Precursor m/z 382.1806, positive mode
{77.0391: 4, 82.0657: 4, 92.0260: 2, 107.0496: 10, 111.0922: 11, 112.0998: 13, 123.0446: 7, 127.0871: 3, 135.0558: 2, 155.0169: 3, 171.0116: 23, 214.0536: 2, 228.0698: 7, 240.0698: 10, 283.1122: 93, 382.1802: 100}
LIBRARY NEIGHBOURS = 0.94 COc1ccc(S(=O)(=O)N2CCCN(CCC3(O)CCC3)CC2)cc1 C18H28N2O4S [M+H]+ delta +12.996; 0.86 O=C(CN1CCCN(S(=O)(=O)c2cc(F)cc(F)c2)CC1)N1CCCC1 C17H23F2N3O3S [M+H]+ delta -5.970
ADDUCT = [M+H]+
FORMULA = C18H27N3O4S
DIAGNOSTIC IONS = 77.0391 = phenyl
SMILES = N1(C(=O)CN2CCCN(S(=O)(=O)c3ccc(OC)cc3)CC2)CCCC1
INSTRUMENT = Bruker timsTOF Pro 2
COLLISION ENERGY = 20/40/60 eV combined
CCS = 192.4
